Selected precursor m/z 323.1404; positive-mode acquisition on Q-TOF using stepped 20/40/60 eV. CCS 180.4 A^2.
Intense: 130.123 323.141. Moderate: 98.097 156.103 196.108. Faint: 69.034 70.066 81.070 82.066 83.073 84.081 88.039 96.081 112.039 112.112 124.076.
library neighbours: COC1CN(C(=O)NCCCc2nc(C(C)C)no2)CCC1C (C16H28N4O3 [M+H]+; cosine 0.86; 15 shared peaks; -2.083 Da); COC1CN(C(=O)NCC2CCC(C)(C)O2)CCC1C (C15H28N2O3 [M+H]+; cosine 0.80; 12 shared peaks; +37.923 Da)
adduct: [M+Na]+
candidate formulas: C14H24N2O3S (+1.4 ppm), C11H23ClF2N4O (-5.6 ppm), C14H27ClF2S (+7.2 ppm), C12H23F3N2OS (+9.5 ppm); 30 CHNOPSFCl formulas within 10 ppm
formula: C14H24N2O3S
fragments: 156.103 C8H14NO2+, 130.123 C7H16NO+, 98.097 C6H12N+, 96.081 C6H10N+, 82.066 C5H8N+
groups: amide, lactam, thioether, piperidine
smiles: CC(C)COC1CCN(C(=O)CN2CSCC2=O)CC1
